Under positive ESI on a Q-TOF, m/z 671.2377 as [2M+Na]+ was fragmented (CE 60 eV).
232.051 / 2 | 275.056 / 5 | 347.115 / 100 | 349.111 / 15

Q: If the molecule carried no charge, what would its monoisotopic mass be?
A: 324.1241
Q: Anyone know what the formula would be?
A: C16H21ClN2O3
